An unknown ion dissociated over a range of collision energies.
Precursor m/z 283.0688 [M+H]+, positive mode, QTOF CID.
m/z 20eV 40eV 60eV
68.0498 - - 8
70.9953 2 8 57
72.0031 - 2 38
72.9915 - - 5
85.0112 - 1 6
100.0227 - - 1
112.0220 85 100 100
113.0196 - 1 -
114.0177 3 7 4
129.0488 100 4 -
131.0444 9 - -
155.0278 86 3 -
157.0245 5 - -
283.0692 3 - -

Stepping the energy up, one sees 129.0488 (C5H9N2S+) lose its lead to 112.0220 (C5H6NS+).
Assign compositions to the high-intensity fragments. 155.0278 C6H7N2OS+, 129.0488 C5H9N2S+, 112.0220 C5H6NS+. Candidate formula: C11H14N4OS2. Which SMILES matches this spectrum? Cc1csc(CNC(=O)NCc2csc(C)n2)n1.
